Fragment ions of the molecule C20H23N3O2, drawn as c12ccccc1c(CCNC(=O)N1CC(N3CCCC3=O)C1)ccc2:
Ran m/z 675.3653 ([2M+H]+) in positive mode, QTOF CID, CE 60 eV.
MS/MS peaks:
338.1850/11 [C20H24N3O2+] 196.1065/19 [C9H14N3O2+] 167.0820/67 [C8H11N2O2+] 163.0874/13 [C9H11N2O+] 155.0864/100 [C12H11+] 141.1029/99 [C7H13N2O+] 124.0765/95 [C7H10NO+] 112.0765/10 [C6H10NO+] 98.0601/25 [C5H8NO+] 86.0607/14 [C4H8NO+]
